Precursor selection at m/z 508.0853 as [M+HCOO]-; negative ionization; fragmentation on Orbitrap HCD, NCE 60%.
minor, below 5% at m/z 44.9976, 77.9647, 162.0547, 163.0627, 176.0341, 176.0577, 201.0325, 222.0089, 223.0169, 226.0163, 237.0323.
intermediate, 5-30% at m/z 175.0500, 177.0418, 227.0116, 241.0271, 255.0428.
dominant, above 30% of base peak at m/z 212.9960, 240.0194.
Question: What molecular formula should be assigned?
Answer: C20H21N3O6S2
Question: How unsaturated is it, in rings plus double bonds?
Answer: 12
Question: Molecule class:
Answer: Benzene and substituted derivatives / Sulfanilides
Question: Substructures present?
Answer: lactam; methoxy; sulfonamide; benzene ring; indole
Question: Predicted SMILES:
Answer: COc1ccc(N2C(=O)CCS2(=O)=O)cc1S(=O)(=O)NCCc1c[nH]c2ccccc12
